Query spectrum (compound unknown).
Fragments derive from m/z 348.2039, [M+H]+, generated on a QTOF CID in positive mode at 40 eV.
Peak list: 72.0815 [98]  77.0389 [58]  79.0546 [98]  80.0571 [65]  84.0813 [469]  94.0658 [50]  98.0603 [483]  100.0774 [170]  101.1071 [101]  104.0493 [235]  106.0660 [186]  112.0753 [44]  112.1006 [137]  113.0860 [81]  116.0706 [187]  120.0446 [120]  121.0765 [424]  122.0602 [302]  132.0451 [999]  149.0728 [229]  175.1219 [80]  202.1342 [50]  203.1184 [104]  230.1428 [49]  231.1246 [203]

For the [M+H]+ case the neutral comes to 348.2039 - 1.0073 = 347.1966 Da.
10 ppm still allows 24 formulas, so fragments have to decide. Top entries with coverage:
C17H25N5O3 +2.5 ppm, 99%
C15H22FN9 -4.6 ppm, 88%
C11H26N9O2P +5.5 ppm, 99%
C22H25N3O -9.0 ppm, 88%
Result: C17H25N5O3 (+2.5 ppm, RDBE 8). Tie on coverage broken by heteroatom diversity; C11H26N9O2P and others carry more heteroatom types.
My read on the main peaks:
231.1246 C12H15N4O+, loss of C5H11NO2
121.0765 C7H9N2+, loss of C10H17N3O3
116.0706 C5H10NO2+, loss of C12H16N4O
112.1006 C6H12N2+, loss of C11H14N3O3
100.0774 C5H10NO+, loss of C12H16N4O2
98.0603 C5H8NO+, loss of C12H18N4O2
84.0813 C5H10N+, loss of C12H16N4O3
Candidate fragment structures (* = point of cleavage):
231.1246 *CC(C)(C)NC(=O)Cn1nnc2ccccc21
116.0706 *NC(=O)OC(C)(C)C
These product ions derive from CC(C)(CNC(=O)OC(C)(C)C)NC(=O)Cn1nnc2ccccc21, molecular formula C17H25N5O3.
